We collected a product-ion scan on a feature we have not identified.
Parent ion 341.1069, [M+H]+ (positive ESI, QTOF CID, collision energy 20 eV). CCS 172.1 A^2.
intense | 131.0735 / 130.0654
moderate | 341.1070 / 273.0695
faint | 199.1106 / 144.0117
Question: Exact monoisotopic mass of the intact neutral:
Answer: 340.0994
Question: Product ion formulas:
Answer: 273.0695 C14H13N2O2S+; 131.0735 C9H9N+; 130.0654 C9H8N+
Question: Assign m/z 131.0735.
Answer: C9H9N+
Question: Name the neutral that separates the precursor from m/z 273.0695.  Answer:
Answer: C3H4N2
Question: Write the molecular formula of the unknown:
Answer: C17H16N4O2S
Question: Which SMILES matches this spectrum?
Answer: O=S(=O)(c1cccnc1)N1CC(n2cccn2)Cc2ccccc21
